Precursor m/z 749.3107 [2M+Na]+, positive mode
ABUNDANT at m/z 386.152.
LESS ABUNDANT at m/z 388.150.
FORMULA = C18H25N3O3S
INSTRUMENT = Bruker timsTOF Pro 2
COLLISION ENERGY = 40 eV
CCS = 269.7
